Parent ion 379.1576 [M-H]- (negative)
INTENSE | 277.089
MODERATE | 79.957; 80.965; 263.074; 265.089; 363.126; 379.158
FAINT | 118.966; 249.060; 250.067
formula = C20H28O5S
fragments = 363.126 C19H23O5S-; 277.089 C15H17O3S-; 263.074 C14H15O3S-; 80.965 HO3S-; 79.957 O3S-
class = Diterpenoids
smiles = CC(C)c1cc2c(cc1S(=O)(=O)O)C1(C)CCCC(C)(C(=O)O)C1CC2
name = Ecabet
instrument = Orbitrap ID-X
collision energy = NCE 75%
